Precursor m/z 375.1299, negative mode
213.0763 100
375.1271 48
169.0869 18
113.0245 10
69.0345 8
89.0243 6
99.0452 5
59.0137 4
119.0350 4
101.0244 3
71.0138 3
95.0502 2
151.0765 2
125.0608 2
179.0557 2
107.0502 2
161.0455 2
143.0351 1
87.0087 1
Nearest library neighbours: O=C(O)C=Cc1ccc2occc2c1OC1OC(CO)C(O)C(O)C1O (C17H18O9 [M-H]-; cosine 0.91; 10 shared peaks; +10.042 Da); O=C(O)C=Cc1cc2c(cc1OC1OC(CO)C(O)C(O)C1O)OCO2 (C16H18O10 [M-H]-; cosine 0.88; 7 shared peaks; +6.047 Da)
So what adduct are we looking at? [M-H]-
Provide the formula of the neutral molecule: C16H24O10
Ion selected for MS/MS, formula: C16H23O10-
What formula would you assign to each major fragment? 213.0763 C10H13O5-; 169.0869 C9H13O3-; 119.0350 C4H7O4-; 113.0245 C5H5O3-; 99.0452 C5H7O2-; 89.0243 C3H5O3-; 69.0345 C4H5O-; 59.0137 C2H3O2-
What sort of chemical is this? Terpene glycosides
Compound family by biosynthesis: Terpenoids; Monoterpenoids; Iridoids monoterpenoids
Putative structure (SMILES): CC1C(O)CC2C(C(=O)O)=COC(OC3OC(CO)C(O)C(O)C3O)C21
Any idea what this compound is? Loganic acid
Which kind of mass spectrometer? Orbitrap ID-X
Which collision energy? NCE 20%
